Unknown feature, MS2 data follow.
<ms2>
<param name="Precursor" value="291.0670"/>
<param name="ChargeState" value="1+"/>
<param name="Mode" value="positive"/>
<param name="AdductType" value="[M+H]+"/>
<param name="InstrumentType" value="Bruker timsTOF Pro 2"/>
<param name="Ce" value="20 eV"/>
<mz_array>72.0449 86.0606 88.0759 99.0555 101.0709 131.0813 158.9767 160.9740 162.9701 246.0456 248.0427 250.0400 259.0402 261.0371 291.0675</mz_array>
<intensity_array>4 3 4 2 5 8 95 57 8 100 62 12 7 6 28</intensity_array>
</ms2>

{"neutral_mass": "290.0589", "precursor_ion": "C12H17Cl2N2O2+", "fragments": "259.0402 C11H13Cl2N2O+; 246.0456 C11H14Cl2NO+; 158.9767 C7H5Cl2+; 131.0813 C5H11N2O2+; 101.0709 C4H9N2O+; 88.0759 C4H10NO+; 72.0449 C3H6NO+", "neutral_losses": "CH4O (methanol) to 259.0402; CH3NO (formamide (or NH3 + CO)) to 246.0456", "formula": "C12H16Cl2N2O2", "rdbe": "5", "groups": "amide, methoxy, tertiary amine, benzene ring, aryl chloride", "smiles": "COCCN(CC(N)=O)Cc1ccc(Cl)c(Cl)c1"}
